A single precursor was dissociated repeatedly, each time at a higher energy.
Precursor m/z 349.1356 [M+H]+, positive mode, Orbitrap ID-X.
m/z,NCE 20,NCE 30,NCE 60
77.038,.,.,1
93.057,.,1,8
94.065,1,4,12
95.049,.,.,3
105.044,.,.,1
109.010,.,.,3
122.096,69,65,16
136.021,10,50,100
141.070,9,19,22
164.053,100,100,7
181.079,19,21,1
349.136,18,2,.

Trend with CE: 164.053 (C9H10NS+) dominant early, 136.021 (C7H6NS+) dominant late.
Main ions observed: 181.079 C9H13N2S+, 164.053 C9H10NS+, 141.070 C11H9+, 136.021 C7H6NS+, 122.096 C8H12N+, 94.065 C6H8N+. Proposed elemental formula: C21H20N2OS. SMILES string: CCN(C(=S)NC(=O)Cc1cccc2ccccc12)c1ccccc1.
